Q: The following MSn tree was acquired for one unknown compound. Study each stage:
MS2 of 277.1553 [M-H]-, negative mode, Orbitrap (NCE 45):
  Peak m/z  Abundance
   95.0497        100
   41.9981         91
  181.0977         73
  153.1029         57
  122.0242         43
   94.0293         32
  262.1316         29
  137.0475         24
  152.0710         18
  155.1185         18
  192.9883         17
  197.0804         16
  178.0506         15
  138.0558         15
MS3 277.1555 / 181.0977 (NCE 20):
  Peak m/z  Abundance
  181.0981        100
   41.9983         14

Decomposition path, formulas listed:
C15H21N2O3-, minus C6H8O gives C9H13N2O2-
What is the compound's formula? C15H22N2O3
Write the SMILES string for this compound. Cc1coc(C)c1C(=O)NCC(=O)NC1CCCCC1
